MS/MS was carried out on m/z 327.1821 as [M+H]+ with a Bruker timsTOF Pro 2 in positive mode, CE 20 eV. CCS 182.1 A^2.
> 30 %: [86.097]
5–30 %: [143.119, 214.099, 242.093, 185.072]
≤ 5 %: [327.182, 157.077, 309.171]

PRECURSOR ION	C18H23N4O2+
FORMULA	C18H22N4O2
SMILES	O=C(Cc1ccc(-n2cccn2)cc1)NCC(=O)N1CCCCC1
